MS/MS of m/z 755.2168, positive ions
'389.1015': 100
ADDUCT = [2M+Na]+
FORMULA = C19H15FN4O3
PRECURSOR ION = C38H30F2N8NaO6+
INSTRUMENT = Bruker timsTOF Pro 2
COLLISION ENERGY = 20 eV
CCS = 273.4
